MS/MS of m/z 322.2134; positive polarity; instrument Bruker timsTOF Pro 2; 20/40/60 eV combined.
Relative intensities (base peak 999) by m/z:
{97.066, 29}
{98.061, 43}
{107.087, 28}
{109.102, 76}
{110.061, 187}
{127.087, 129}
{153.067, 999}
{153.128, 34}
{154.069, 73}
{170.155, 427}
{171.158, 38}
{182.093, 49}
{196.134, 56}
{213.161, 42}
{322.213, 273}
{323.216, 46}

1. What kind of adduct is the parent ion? [M+H]+
2. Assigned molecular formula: C17H27N3O3
3. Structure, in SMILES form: Cc1cc(CCNC(=O)N2CC3(CCOCC3)C2C(C)C)on1
